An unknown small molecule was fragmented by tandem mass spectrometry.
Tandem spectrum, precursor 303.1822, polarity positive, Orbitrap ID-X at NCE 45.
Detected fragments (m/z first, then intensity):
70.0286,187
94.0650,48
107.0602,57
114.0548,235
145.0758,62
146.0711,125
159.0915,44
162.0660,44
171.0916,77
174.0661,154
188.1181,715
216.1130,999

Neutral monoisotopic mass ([M+H]+): 303.1822 - 1.0073 = 302.1749 Da
5 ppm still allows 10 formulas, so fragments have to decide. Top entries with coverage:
C8H24ClFN8O +1.2 ppm, 42%
C13H23FN4O3 -1.6 ppm, 19%
C16H22N4O2 +2.1 ppm, 100%
C14H27N2O3P -3.3 ppm, 19%
C11H23ClN8 +5.0 ppm, 46%
m/z 114.0548 -> C5H8NO2+ (from C16H22N4O2); no match within C11H23ClN8.
Fragment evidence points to C16H22N4O2; deviation +2.1 ppm, 8 rings plus double bonds.
Assign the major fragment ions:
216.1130 C12H14N3O+, loss of morpholine (C4H9NO)
188.1181 C11H14N3+, loss of C5H9NO2
171.0916 C11H11N2+, loss of C5H12N2O2
146.0711 C8H8N3+, loss of C8H15NO2
145.0758 C9H9N2+, loss of C7H14N2O2
114.0548 C5H8NO2+, loss of C11H15N3
107.0602 C6H7N2+, loss of C10H16N2O2
94.0650 C6H8N+, loss of C10H15N3O2
70.0286 C3H4NO+, loss of C13H19N3O
Observed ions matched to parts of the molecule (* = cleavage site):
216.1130 *C(=O)N1CCC2CN(c3ccccn3)CC21
188.1181 *N1CCC2CN(c3ccccn3)CC21
171.0916 *CCC1CN(c2ccccn2)CC1*
145.0758 *C1CN(c2ccccn2)CC1*
ID: O=C(N1CCOCC1)N1CCC2CN(c3ccccn3)CC21  FORMULA: C16H22N4O2
